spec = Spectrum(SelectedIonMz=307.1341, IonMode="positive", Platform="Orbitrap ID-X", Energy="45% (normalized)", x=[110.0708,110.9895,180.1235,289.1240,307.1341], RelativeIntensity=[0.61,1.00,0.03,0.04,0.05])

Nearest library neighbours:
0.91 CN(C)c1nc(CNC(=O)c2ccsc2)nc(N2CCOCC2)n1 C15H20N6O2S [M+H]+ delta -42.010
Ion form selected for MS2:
[M+H]+
Formula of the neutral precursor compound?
C13H18N6OS
Ring/double-bond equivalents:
8
Give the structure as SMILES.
CN(C)c1nc(CNC(=O)c2ccsc2)nc(N(C)C)n1
